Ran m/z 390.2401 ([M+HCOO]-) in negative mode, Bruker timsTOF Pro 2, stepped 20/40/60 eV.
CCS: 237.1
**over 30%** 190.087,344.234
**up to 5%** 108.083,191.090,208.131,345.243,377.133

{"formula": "C20H31N3O2", "fragments": "344.234 C20H30N3O2-; 190.087 C11H12NO2-", "smiles": "CC(CCc1ccc(O)cc1)NC(=O)N1CCCC2CN(C)CCC21", "name": "N-[4-(4-hydroxyphenyl)butan-2-yl]-6-methyl-decahydro-1,6-naphthyridine-1-carboxamide"}
